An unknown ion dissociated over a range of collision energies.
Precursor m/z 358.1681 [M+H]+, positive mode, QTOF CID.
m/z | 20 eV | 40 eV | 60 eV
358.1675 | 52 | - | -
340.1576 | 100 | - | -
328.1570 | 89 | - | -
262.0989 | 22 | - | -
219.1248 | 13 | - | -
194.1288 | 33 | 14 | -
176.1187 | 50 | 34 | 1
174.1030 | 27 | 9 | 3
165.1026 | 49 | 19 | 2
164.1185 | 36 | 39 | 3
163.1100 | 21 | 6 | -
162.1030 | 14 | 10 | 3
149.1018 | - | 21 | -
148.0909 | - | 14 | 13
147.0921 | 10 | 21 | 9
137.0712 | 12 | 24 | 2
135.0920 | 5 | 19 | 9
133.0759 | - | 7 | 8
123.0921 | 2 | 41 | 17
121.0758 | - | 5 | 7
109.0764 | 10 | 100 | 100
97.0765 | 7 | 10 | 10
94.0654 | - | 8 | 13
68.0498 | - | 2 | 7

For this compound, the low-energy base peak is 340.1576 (C18H19FN5O+) and the high-energy base peak is 109.0764 (C6H9N2+).
Q: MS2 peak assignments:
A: 340.1576 C18H19FN5O+; 328.1570 C17H19FN5O+; 262.0989 C13H13FN3O2+; 194.1288 C10H16N3O+; 176.1187 C10H14N3+; 174.1030 C10H12N3+; 165.1026 C9H13N2O+; 164.1185 C9H14N3+
Q: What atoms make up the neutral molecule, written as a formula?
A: C18H20FN5O2
Q: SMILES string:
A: Cc1nn(C)cc1C1OCCC1NCc1nc(-c2ccccc2F)no1
